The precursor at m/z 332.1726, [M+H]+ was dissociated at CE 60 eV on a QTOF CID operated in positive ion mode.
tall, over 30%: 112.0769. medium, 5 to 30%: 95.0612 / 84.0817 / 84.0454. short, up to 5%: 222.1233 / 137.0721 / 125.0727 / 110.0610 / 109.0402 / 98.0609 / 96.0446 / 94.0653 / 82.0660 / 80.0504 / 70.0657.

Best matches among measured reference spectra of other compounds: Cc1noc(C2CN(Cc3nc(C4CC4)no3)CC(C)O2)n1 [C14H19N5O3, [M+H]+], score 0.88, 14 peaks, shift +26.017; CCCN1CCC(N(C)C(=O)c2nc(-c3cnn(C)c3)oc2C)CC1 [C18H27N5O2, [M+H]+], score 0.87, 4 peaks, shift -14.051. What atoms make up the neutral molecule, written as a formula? C16H21N5O3. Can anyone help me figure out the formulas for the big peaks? 112.0769 C6H10NO+; 95.0612 C5H7N2+; 84.0817 C5H10N+. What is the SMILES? c1(CN2CC(C)OC(c3nc(C4CC4)no3)C2)nc(C2CC2)no1.
